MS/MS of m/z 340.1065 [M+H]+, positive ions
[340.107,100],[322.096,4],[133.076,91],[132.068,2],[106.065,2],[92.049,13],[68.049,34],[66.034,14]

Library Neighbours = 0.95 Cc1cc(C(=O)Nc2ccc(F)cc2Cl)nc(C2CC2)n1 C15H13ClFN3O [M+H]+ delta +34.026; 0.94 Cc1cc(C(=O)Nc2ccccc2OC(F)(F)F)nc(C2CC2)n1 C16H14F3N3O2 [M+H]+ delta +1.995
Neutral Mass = 339.0995
Formula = C16H13F4N3O
Precursor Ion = C16H14F4N3O+
Fragments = 322.096 C16H12F4N3+; 133.076 C8H9N2+; 92.049 C6H6N+
Groups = amide, benzene ring, pyrimidine, trifluoromethyl, aryl fluoride
Smiles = c1c(C)nc(C2CC2)nc1C(=O)Nc1cccc(C(F)(F)F)c1F
Instrument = Orbitrap ID-X
Collision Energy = stepped or merged NCE 20/45/60
